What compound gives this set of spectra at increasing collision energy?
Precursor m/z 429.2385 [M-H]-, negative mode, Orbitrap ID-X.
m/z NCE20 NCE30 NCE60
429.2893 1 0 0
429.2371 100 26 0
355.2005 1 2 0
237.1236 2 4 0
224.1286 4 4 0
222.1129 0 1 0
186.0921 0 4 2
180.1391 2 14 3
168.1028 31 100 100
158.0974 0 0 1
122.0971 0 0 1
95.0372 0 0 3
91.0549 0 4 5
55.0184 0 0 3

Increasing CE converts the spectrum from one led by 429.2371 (C24H33N2O5-) to one led by 168.1028 (C9H14NO2-).
Fragments: 180.1391 C11H18NO-, 168.1028 C9H14NO2-
Formula: C24H34N2O5
Class: Organic acids and derivatives > Carboxylic acids and derivatives > Amino acids, peptides, and analogues
Smiles: CCOC(=O)C(CCc1ccccc1)NC(C)C(=O)N1C(C(=O)O)CC2CCCCC21
Name: trandolapril
